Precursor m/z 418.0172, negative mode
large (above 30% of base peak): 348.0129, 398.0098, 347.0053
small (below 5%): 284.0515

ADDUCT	[M-H]-
FORMULA	C17H10F5NO4S
PRECURSOR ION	C17H9F5NO4S-
CLASS	Ethers
SMILES	FC(F)S(=O)(=O)c1ccc(Oc2cc(F)cc(C#N)c2)c2c1C(O)C(F)(F)C2
NAME	(Rac)-PT2399
INSTRUMENT	Orbitrap ID-X
COLLISION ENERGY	NCE 20%
